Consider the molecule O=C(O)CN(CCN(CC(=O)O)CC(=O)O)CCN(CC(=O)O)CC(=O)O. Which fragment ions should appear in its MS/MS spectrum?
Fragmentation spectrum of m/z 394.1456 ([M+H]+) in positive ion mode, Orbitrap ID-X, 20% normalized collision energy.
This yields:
132.0654(0.06)|160.0603(1.00)|261.1076(0.55)
